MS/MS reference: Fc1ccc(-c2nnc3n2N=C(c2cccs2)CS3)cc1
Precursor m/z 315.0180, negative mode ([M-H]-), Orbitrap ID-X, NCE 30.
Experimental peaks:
strong (>30%): 206.0181 193.9840 178.0125 56.9798 [C2HS-]
